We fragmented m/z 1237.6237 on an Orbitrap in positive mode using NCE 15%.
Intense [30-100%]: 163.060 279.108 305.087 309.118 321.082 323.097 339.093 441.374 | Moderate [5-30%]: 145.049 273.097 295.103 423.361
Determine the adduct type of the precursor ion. [M+H]+
What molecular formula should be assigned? C59H96O27
Functional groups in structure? carboxylic acid, alcohol, glycoside
Structure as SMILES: CC1OC(OC2C(OC3C(O)C(C(=O)O)OC(OC4CCC5(C)C(CCC6(C)C5CCC57OCC8(CCC(C)(C)CC85)C(O)CC67C)C4(C)C)C3OC3OC(CO)C(OC4OCC(O)C(O)C4O)C(O)C3O)OC(CO)C(O)C2O)C(O)C(O)C1O
Identify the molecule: Primulic acid 2
It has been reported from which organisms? Primula veris
